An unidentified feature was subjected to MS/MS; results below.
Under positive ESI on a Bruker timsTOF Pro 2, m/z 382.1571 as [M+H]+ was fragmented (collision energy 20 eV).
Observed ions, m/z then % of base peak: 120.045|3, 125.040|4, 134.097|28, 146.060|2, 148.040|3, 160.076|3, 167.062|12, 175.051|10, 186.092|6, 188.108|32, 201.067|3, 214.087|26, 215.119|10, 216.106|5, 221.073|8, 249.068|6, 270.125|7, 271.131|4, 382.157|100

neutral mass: 381.1489
precursor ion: C21H21FN3O3+
fragments: 249.068 C12H10FN2O3+, 221.073 C11H10FN2O2+, 186.092 C12H12NO+, 167.062 C8H8FN2O+, 134.097 C9H12N+
formula: C21H20FN3O3
rdbe: 13
groups: lactam, benzene ring, aryl fluoride
smiles: CCc1ccc(N2CC(c3nc(COc4ccccc4F)no3)CC2=O)cc1
